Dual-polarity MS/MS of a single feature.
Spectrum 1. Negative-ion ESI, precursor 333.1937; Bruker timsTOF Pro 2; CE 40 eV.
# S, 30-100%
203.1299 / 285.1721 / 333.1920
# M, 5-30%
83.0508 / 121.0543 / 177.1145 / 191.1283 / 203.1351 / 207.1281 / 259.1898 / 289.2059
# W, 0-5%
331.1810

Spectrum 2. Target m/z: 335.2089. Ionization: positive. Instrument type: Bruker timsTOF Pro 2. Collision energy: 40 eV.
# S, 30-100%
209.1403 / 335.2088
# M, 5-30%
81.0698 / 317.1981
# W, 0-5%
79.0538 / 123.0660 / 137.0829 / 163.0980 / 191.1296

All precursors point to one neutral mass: 334.2010 from 333.1937 as [M-H]-, 334.2016 from 335.2089 as [M+H]+.
FORMULA: C17H26N4O3
FRAGMENTS: from the [M-H]- precursor, 289.2059 C16H25N4O-; 285.1721 C16H21N4O-; 207.1281 C10H15N4O-; 177.1145 C9H13N4-; 121.0543 C5H5N4-
SMILES: O=C(O)C1CCC(Nc2cc(N3CCCC(CO)C3)ncn2)CC1
